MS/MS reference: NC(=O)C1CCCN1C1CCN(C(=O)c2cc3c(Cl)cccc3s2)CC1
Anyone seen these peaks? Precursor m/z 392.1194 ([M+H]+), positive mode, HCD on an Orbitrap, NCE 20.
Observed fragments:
392.1192  100.0%; 347.0976  54.3%; 278.0401  31.7%; 196.1439  2.7%; 194.9666  13.5%; 180.9871  2.8%; 127.0860  21.5%; 115.0861  9.8%; 110.0959  52.5%; 70.0647  4.0%
